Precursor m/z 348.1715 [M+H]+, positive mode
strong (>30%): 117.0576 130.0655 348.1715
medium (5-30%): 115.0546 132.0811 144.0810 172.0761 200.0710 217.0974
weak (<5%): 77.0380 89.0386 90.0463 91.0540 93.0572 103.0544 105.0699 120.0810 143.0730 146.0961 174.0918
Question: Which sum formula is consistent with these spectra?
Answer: C21H21N3O2
Question: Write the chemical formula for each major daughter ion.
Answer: 217.0974 C12H13N2O2+; 200.0710 C12H10NO2+; 172.0761 C11H10NO+; 144.0810 C10H10N+; 132.0811 C9H10N+; 130.0655 C9H8N+; 117.0576 C8H7N+; 115.0546 C9H7+
Question: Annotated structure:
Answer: Cc1c(C(=O)NCC2CC2c2cccnc2)c2ccccc2n(C)c1=O
Question: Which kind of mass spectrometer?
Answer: Bruker timsTOF Pro 2
Question: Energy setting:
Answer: 20/40/60 eV combined
Question: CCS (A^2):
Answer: 187.2
